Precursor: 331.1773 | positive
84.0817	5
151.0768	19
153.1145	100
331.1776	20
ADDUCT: [M+H]+
CANDIDATE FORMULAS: C17H22N4O3 (+2.5 ppm), C17H30O2S2 (+3.9 ppm), C17H22F4N2 (-5.7 ppm), C10H19FN10O2 (+7.2 ppm), C12H20F2N8O (-8.5 ppm); 39 CHNOPSFCl formulas within 10 ppm
FORMULA: C17H22N4O3
FRAGMENTS: 153.1145 C7H13N4+, 151.0768 C9H11O2+, 84.0817 C5H10N+
SMILES: COc1cccc(OC)c1CC(=O)N1CCCCC1c1nc[nH]n1
INSTRUMENT: Bruker timsTOF Pro 2
COLLISION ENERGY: 20 eV
CCS: 174.1
